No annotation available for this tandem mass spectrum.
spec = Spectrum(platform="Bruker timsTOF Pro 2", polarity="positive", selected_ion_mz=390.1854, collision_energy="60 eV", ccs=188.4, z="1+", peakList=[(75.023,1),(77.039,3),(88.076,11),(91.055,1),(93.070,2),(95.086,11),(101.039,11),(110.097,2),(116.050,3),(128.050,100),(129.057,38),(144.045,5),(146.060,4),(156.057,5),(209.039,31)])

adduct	[M+H]+
formula	C20H27N3O3S
smiles	CC(NS(=O)(=O)c1cccc2cnccc12)C1(N2CCOCC2)CCCC1
